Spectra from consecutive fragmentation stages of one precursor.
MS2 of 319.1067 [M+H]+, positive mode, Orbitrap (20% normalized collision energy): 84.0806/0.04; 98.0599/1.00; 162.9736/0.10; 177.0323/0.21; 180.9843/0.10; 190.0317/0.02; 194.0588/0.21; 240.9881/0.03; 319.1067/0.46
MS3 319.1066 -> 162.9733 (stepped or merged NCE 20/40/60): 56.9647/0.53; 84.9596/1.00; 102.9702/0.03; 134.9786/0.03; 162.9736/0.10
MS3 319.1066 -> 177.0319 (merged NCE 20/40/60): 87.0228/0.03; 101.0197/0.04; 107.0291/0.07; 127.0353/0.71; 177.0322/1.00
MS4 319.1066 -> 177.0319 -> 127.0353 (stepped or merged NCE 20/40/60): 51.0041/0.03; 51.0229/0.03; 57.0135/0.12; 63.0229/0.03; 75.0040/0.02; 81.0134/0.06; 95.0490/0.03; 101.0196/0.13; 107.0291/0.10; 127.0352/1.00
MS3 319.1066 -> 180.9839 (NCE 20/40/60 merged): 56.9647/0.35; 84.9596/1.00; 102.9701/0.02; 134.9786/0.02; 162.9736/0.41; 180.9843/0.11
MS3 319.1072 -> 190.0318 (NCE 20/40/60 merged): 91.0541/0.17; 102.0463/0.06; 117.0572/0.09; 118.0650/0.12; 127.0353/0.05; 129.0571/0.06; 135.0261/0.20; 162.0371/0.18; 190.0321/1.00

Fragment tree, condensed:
C14H15F4N2O2+ -(C6H10N2O2)-> C8H5F4+ -(CF2)-> C7H5F2+
{"formula": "C14H14F4N2O2", "smiles": "O=C1CCCC(C(=O)NCc2ccc(F)cc2C(F)(F)F)N1"}
